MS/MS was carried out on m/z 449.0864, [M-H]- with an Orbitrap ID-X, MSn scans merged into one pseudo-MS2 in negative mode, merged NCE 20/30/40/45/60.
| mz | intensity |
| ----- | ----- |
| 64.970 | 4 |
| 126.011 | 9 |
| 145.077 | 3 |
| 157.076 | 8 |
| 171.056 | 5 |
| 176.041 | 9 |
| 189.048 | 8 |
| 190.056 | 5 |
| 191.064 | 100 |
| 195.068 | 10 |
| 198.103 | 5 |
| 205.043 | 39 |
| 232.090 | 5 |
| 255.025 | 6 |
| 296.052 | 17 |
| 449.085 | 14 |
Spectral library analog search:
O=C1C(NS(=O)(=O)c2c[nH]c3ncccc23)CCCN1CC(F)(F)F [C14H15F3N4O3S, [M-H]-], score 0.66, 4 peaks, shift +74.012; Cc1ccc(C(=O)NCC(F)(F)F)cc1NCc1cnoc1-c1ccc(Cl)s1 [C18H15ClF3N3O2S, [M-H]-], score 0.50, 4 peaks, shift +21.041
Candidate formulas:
C17H15FN6O8 (+0.3 ppm), C18H19N4O8P (-0.8 ppm), C20H19F5O4S (+2.8 ppm), C20H23ClN4O2S2 (-3.2 ppm); 180 CHNOPSFCl formulas within 5 ppm
Give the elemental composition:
C20H23ClN4O2S2
Which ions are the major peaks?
191.064 C10H11N2S-; 176.041 C9H8N2S-; 145.077 C9H9N2-; 126.011 C6H5ClN-; 64.970 HO2S-
Compound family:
Piperazines
Resolved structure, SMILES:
c1ccc(N2CCN(S(=O)(=O)c3c(C)sc(C)c3-c3cc(C)[nH]n3)CC2)cc1Cl
Exam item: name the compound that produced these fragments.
1-(3-CHLOROPHENYL)-4-{[2,5-DIMETHYL-4-(3-METHYL-1H-PYRAZOL-5-YL)THIOPHEN-3-YL]SULFONYL}PIPERAZINE
